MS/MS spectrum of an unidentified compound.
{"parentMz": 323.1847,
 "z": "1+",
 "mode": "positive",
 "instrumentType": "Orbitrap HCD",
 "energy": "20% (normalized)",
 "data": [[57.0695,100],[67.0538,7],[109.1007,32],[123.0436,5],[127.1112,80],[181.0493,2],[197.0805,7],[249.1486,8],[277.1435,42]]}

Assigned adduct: [M+H]+. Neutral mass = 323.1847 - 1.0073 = 322.1774 Da.
Within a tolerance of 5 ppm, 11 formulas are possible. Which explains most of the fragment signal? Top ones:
C13H27ClN4O3 +0.8 ppm, 98%
C16H28F2O2S -1.2 ppm, 98%
C18H26O5 -1.9 ppm, 100%
Fragment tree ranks C18H26O5 first (-1.9 ppm, RDBE 6).
Consistent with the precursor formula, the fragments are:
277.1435 C16H21O4+, loss of ethanol (C2H6O)
249.1486 C15H21O3+, loss of C3H6O2
197.0805 C10H13O4+, loss of C8H14O
127.1112 C8H15O+, loss of C10H12O4
123.0436 C7H7O2+, loss of C11H20O3
109.1007 C8H13+, loss of C10H14O5
67.0538 C5H7+, loss of C13H20O5
57.0695 C4H9+, loss of C14H18O5; butyl cation
Fragments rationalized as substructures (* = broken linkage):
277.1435 *C(=O)Cc1cc(O)cc(O)c1C(=O)CCCCCCC
249.1486 *Cc1cc(O)cc(O)c1C(=O)CCCCCCC
197.0805 *c1c(O)cc(O)cc1CC(=O)OCC
127.1112 *C(=O)CCCCCCC
Compound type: Organooxygen compounds / Carbonyl compounds
This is Cytosporone b (C18H26O5): O(CC)C(=O)Cc1cc(O)cc(O)c1C(=O)CCCCCCC
Caveat: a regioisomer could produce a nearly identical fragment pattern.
